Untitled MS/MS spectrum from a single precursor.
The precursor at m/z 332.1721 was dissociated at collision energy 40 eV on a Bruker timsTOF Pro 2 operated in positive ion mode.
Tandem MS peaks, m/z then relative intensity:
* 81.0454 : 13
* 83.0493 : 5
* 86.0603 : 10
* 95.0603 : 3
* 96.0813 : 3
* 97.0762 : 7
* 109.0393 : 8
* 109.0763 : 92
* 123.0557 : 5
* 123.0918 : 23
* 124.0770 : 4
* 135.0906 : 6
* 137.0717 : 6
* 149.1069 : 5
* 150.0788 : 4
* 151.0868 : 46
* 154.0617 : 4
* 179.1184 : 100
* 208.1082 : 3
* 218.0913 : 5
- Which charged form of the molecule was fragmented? [M+H]+
- Which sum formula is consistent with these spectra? C16H21N5O3
- Give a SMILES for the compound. CCn1cc(C2OCCCC2NC(=O)c2cc(C)nc(O)n2)cn1
